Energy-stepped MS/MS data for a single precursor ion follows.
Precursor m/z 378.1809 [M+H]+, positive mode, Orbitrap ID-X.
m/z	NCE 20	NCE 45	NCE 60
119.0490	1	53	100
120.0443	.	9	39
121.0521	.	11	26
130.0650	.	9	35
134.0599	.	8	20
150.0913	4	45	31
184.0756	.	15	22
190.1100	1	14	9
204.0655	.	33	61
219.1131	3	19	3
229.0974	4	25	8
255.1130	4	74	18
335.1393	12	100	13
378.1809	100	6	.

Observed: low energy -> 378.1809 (C22H24N3O3+) base peak; high energy -> 119.0490 (C8H7O+) base peak.
- Fragmentation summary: 335.1393 C20H19N2O3+; 255.1130 C15H15N2O2+; 229.0974 C13H13N2O2+; 219.1131 C12H15N2O2+; 190.1100 C11H14N2O+; 150.0913 C9H12NO+; 134.0599 C8H8NO+; 130.0650 C9H8N+
- Which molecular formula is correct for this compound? C22H23N3O3
- Name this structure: 1-(2-methoxyphenyl)-4-{[5-(4-methylphenyl)-3-isoxazolyl]carbonyl}piperazine
- SMILES: COc1ccccc1N1CCN(C(=O)c2cc(-c3ccc(C)cc3)on2)CC1
